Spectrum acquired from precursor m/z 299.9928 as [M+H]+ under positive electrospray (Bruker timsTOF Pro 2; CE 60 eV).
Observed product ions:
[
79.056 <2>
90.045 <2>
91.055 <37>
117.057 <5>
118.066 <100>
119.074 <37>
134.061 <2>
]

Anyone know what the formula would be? C12H10ClNO2S2
Structure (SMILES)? S(=O)(=O)(c1ccc(Cl)s1)N1CCc2ccccc21
